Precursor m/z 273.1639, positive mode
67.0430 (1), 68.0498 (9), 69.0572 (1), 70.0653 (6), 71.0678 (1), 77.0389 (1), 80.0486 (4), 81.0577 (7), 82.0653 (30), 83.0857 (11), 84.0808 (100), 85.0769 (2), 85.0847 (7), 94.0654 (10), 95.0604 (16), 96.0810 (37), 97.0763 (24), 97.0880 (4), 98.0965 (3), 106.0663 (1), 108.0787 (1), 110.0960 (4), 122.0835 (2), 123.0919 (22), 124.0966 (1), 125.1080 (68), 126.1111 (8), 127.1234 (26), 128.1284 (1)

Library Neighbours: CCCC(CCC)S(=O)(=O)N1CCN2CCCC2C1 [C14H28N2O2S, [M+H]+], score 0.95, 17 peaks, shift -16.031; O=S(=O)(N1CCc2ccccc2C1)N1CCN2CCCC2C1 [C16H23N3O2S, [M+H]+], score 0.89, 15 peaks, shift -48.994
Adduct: [M+H]+
Formula: C13H24N2O2S
Fragments: 127.1234 C7H15N2+; 125.1080 C7H13N2+; 96.0810 C6H10N+; 84.0808 C5H10N+; 82.0653 C5H8N+
Groups: tertiary amine, sulfonamide, piperazine, pyrrolidine
Smiles: O=S(=O)(C1CCCCC1)N1CCN2CCCC2C1
Instrument: Bruker timsTOF Pro 2
Collision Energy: 60 eV
Ccs: 161.5
